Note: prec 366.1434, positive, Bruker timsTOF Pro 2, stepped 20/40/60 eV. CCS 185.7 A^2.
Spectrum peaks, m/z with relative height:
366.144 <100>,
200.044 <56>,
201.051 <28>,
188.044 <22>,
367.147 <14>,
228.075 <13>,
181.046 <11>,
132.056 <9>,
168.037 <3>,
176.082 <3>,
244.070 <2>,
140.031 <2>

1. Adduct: [M+H]+
2. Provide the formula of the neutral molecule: C18H18F3N3O2
3. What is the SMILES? Cc1ccc(OCC(O)Cn2nc(C(F)(F)F)c3cnccc32)c(C)c1
